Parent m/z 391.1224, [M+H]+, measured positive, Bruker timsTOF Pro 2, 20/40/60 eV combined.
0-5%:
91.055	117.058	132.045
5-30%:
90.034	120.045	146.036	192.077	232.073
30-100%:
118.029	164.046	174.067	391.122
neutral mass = 390.1140
fragments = 192.077 C9H10N3O2+; 174.067 C9H8N3O+; 132.045 C8H6NO+; 120.045 C7H6NO+; 118.029 C7H4NO+; 90.034 C6H4N+
formula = C18H16F2N4O4
smiles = CCn1nnc2cc(C(=O)OCC(=O)Nc3ccccc3OC(F)F)ccc21
name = {[2-(difluoromethoxy)phenyl]carbamoyl}methyl 1-ethyl-1H-1,2,3-benzotriazole-5-carboxylate
